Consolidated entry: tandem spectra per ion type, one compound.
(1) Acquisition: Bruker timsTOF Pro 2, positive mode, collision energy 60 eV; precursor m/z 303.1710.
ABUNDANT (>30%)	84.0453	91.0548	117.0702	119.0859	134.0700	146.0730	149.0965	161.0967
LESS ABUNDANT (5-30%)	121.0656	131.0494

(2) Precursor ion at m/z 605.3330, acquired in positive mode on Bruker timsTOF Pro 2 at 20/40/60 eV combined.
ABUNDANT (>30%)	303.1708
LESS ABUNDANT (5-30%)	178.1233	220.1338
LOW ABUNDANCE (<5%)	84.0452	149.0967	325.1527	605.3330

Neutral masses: 302.1637 from 303.1710 as [M+H]+; 302.1629 from 605.3330 as [2M+H]+.
{"formula": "C17H22N2O3", "fragments": "from the [2M+H]+ precursor, 303.1708 C17H23N2O3+, 220.1338 C13H18NO2+, 178.1233 C11H16NO+", "smiles": "COc1cccc2c1CCN(C(=O)CC1CCC(=O)N1)CC2"}
